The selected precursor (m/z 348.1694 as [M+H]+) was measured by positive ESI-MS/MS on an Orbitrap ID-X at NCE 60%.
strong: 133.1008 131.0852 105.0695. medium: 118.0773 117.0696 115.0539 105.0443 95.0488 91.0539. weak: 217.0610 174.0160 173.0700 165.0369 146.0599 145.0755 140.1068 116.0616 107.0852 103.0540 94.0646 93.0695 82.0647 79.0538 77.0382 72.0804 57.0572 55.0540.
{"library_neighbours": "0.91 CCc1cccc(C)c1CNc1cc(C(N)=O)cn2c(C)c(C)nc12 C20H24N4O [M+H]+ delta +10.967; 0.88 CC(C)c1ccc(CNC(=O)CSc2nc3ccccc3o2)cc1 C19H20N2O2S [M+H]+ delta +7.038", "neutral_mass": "347.1634", "candidate_formulas": "C21H21N3O2 (-3.6 ppm), C13H23ClFN7O (-4.4 ppm), C9H18F5N9 (+4.6 ppm); 24 CHNOPSFCl formulas within 5 ppm", "formula": "C21H21N3O2", "fragments": "133.1008 C10H13+; 131.0852 C10H11+; 105.0695 C8H9+", "diagnostic_ions": "91.0539 = benzyl/tropylium; 77.0382 = phenyl", "groups": "amide; benzene ring", "smiles": "c1cccc(-n2nc(C(=O)NC(C)c3cc(C)cc(C)c3)ccc2=O)c1"}
